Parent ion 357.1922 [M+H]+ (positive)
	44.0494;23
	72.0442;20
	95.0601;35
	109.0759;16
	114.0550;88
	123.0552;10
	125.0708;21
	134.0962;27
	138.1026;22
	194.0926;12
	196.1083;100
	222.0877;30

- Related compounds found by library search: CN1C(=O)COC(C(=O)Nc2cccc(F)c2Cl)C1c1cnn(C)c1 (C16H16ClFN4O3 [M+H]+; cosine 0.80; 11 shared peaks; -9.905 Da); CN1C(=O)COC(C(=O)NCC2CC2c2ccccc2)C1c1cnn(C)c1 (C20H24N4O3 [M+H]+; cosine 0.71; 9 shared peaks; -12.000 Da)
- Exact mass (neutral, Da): 356.1848
- Formula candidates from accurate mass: C19H24N4O3 (+0.2 ppm), C16H33FO3S2 (-1.7 ppm), C13H30Cl2N6O (-2.5 ppm), C16H31ClF2N2S (-4.3 ppm); 26 CHNOPSFCl formulas within 5 ppm
- What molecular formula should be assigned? C19H24N4O3
- Which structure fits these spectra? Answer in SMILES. CCc1cc(NC(=O)C2OCC(=O)N(C)C2c2cnn(C)c2)ccc1C
- Instrument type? Orbitrap ID-X
- Which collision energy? NCE 20/30/60 merged
